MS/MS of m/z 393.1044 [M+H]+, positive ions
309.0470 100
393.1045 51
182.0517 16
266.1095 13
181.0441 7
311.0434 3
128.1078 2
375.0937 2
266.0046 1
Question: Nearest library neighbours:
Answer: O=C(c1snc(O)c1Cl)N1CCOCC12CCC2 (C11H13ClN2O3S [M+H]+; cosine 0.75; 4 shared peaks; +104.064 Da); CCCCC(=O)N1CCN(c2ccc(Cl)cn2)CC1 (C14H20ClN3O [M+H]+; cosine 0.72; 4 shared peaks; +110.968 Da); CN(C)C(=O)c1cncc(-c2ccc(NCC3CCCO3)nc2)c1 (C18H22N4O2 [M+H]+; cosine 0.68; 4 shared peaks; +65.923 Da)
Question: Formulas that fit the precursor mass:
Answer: C19H21ClN2O3S (+2.5 ppm), C10H25N4O6PS2 (+4.6 ppm), C12H18ClFN8O2S (+6.4 ppm), C9H16F4N8O3S (-7.9 ppm); 187 CHNOPSFCl formulas within 10 ppm
Question: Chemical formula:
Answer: C19H21ClN2O3S
Question: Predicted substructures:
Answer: amide; benzene ring; morpholine; thiazole; aryl chloride
Question: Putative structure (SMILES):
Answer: O=C(Cc1csc(COc2ccc(Cl)cc2)n1)N1CCOCC1C1CC1
Question: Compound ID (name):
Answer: 2-{2-[(4-chlorophenoxy)methyl]-1,3-thiazol-4-yl}-1-(3-cyclopropylmorpholin-4-yl)ethan-1-one
Question: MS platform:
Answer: Bruker timsTOF Pro 2
Question: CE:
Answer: 20 eV
Question: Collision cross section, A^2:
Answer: 195.2
